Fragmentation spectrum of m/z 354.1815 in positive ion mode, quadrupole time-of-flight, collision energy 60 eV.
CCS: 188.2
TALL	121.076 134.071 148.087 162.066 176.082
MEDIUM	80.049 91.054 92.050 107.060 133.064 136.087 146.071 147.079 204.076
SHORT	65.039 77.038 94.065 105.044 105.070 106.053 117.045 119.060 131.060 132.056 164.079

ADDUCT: [M+H]+
PRECURSOR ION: C20H24N3O3+
FORMULA: C20H23N3O3
GROUPS: amide; lactam; benzene ring; pyridine
SMILES: Cc1ccnc2c1NC(=O)CN2C(=O)COc1ccccc1C(C)(C)C
